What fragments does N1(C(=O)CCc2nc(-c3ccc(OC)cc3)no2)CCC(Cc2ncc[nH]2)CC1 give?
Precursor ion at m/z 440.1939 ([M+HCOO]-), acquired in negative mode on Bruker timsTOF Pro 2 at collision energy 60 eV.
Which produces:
BEGIN PEAKS
mz 132.032, relInt 13
mz 147.094, relInt 32, annotation C9H11N2-
mz 164.107, relInt 18
mz 164.119, relInt 100, annotation C9H14N3-
mz 176.090, relInt 7
mz 187.048, relInt 14
END PEAKS
